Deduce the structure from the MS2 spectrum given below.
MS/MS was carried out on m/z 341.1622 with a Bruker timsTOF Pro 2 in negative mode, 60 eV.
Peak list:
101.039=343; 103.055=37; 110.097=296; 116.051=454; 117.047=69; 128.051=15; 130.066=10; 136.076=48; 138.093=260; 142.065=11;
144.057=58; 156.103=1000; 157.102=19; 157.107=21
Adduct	[M-H]-
Formula	C18H22N4O3
Smiles	O=C(O)CCC1CCCCN1C(=O)Cn1cc(-c2ccccc2)nn1
